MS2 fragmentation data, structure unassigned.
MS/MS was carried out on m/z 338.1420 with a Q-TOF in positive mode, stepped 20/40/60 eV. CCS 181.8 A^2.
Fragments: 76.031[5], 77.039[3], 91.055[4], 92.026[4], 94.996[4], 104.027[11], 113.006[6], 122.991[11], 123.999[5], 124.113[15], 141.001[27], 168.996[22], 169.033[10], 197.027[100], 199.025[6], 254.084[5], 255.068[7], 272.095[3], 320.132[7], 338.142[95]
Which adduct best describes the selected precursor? [M+H]+
Exact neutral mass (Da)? 337.1348
Elemental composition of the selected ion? C17H24NO4S+
Which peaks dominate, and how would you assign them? 197.027 C9H9O3S+, 168.996 C7H5O3S+, 141.001 C6H5O2S+, 124.113 C8H14N+, 104.027 C7H4O+
What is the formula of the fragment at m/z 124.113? C8H14N+
Loss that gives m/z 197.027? C8H15NO
Molecular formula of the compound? C17H23NO4S
Sum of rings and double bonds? 7
Can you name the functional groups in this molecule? amide; benzene ring; morpholine
Compound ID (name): 8-[3-(ethanesulfonyl)benzoyl]-6-methyl-5-oxa-8-azaspiro[3.5]nonane
Translate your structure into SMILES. CCS(=O)(=O)c1cccc(C(=O)N2CC(C)OC3(CCC3)C2)c1
